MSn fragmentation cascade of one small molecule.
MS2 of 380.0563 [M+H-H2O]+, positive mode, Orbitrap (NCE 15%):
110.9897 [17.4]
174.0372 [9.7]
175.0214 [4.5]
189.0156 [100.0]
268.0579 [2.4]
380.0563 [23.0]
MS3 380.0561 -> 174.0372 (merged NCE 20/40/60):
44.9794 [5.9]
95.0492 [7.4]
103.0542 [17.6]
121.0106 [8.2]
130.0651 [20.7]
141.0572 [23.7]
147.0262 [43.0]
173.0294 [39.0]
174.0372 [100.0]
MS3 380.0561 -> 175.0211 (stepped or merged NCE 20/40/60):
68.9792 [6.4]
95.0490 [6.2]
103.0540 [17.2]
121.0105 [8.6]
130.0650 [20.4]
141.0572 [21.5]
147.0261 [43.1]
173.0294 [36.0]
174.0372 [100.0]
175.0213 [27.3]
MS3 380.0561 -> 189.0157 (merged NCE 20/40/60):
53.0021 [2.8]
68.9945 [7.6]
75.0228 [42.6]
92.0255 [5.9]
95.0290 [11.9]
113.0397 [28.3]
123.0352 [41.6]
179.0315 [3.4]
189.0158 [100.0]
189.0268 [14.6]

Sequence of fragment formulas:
C18H13F3NO3S+ -(C8H5F3O3)-> C10H8NS+
C18H13F3NO3S+ -(C8H6F3NO2)-> C10H7OS+
C18H13F3NO3S+ -(C10H9NOS)-> C8H4F3O2+
What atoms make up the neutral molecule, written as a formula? C18H14F3NO4S
Tentative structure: FC(F)(F)Oc1ccc(C(=O)NCC(O)c2ccc(-c3cccs3)o2)cc1
